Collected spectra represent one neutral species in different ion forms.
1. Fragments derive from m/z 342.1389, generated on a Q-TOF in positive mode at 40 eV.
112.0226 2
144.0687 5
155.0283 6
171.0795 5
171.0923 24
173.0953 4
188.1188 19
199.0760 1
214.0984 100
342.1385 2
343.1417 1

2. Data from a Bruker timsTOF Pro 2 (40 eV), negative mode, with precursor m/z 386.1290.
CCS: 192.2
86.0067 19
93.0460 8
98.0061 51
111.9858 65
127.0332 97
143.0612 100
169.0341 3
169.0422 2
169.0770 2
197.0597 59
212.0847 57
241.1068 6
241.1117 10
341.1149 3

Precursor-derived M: 341.1316 from 342.1389 as [M+H]+, 341.1308 from 386.1290 as [M+HCOO]-.
{"formula": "C17H19N5OS", "fragments": "from the [M+HCOO]- precursor, 143.0612 C9H7N2-; 127.0332 C5H7N2S-; 98.0061 C4H4NS-; 86.0067 C3H4NS-", "smiles": "c1(C)ncc(CNC(=O)NC(C)c2cccc(-n3ccnc3)c2)s1"}
